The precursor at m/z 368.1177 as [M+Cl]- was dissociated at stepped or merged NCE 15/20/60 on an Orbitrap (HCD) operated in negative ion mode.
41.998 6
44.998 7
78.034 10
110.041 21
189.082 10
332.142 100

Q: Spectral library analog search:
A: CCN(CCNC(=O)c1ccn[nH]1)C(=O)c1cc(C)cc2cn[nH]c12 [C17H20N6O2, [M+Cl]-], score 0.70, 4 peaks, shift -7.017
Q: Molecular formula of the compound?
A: C17H20FN3O3
Q: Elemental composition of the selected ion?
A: C17H20ClFN3O3-
Q: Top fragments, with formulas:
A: 332.142 C17H19FN3O3-; 44.998 CHO2-; 41.998 CNO-
Q: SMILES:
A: CCc1c(C(=O)NCC(C)CC(=O)O)cnn1-c1ccc(F)cc1
